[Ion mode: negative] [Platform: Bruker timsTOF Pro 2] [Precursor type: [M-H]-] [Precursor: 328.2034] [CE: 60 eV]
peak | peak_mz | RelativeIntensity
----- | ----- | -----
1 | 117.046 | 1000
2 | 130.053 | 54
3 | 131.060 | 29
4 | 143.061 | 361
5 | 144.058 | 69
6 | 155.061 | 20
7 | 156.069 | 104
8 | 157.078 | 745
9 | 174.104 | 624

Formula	C19H27N3O2
Smiles	C1CC(CCCC(=O)NC(CC)c2nc3ccccc3[nH]2)CCO1
Name	N-[1-(1H-1,3-benzodiazol-2-yl)propyl]-4-(oxan-4-yl)butanamide
